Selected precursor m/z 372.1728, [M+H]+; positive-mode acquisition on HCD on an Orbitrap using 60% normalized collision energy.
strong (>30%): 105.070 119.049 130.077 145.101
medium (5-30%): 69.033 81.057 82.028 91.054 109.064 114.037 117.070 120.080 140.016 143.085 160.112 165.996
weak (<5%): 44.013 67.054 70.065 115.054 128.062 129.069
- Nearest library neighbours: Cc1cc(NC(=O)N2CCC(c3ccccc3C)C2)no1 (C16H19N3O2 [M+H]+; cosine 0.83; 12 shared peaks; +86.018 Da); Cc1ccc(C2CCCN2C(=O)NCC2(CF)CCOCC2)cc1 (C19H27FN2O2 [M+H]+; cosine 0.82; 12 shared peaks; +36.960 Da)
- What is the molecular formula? C20H25N3O2S
- Assigned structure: CCNC(=O)c1cc(NC(=O)N2CCCC2c2cccc(C)c2)c(C)s1
